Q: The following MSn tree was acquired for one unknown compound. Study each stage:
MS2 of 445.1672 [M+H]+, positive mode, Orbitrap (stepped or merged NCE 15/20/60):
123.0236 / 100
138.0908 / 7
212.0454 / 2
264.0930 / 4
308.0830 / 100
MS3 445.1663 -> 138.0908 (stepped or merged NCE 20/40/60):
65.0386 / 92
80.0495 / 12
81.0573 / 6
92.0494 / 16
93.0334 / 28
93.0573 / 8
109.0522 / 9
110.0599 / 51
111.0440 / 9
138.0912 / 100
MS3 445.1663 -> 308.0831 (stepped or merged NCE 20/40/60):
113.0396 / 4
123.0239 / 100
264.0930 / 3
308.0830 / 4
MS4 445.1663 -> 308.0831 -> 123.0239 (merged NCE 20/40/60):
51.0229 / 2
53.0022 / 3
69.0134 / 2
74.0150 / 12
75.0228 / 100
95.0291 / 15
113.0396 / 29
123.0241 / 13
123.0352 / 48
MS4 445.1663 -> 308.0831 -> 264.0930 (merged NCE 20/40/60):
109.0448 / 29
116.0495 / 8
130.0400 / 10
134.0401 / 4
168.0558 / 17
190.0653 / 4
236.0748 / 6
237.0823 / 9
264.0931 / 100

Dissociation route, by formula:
C25H22FN4O3+ -(C17H10FN3O2)-> C8H12NO+
C25H22FN4O3+ -(C8H11NO)-> C17H11FN3O2+ -(C10H7N3O)-> C7H4FO+
C25H22FN4O3+ -(C8H11NO)-> C17H11FN3O2+ -(CO2)-> C16H11FN3+
formula	C25H21FN4O3
smiles	CCOc1ccc(NC(=O)c2cnn(-c3ccccc3)c2NC(=O)c2ccccc2F)cc1
